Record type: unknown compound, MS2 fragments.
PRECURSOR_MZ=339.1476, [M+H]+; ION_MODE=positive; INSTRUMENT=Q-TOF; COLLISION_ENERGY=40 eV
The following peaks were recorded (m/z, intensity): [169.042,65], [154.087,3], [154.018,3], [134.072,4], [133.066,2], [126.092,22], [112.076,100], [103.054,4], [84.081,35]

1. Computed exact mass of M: 338.1397
2. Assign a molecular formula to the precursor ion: C17H24ClN2O3+
3. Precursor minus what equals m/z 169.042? C8H14N2O2
4. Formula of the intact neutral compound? C17H23ClN2O3
5. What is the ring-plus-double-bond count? 7
6. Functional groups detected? amide; methoxy; benzene ring; piperidine; aryl chloride
7. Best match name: 1-acetyl-N-[2-(2-chloro-4-methoxyphenyl)ethyl]piperidine-3-carboxamide
8. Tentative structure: COc1ccc(CCNC(=O)C2CCCN(C(C)=O)C2)c(Cl)c1
